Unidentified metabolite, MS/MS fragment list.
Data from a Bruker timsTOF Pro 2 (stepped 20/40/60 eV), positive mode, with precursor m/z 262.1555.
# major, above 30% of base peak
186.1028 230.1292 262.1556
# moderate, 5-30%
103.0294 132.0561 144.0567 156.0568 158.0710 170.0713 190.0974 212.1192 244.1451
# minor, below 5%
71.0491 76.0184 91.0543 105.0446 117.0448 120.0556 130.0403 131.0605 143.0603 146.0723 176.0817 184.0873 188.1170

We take [M+H]+, so the intact neutral weighs 262.1555 - 1.0073 = 261.1482 Da.
Filtering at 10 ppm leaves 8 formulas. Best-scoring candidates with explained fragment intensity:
C14H19N3O2 +1.9 ppm, 84%
C9H19F4N3O +6.9 ppm, 49%
C7H16FN9O +7.8 ppm, 69%
Most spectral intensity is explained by C14H19N3O2; it sits at +1.9 ppm with RDBE 7.
The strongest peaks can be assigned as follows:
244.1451 C14H18N3O+, loss of water (H2O)
230.1292 C13H16N3O+, loss of methanol (CH4O)
186.1028 C11H12N3+, loss of C3H8O2
170.0713 C10H8N3+, loss of C4H12O2
158.0710 C9H8N3+, loss of C5H12O2
132.0561 C7H6N3+, loss of C7H14O2
103.0294 C6H3N2+, loss of C8H17NO2
Suggested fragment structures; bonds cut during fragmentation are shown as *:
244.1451 *C(COC)CN(CC(*)(C)C)c1cccc(C#N)n1
230.1292 *CC1CN(c2cccc(C#N)n2)CC(C)(C)O1
186.1028 *CN(CC(*)(C)C)c1cccc(C#N)n1
170.0713 *N(CC(*)(C)C)c1cccc(C#N)n1
Formula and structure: C14H19N3O2; COCC1CN(c2cccc(C#N)n2)CC(C)(C)O1
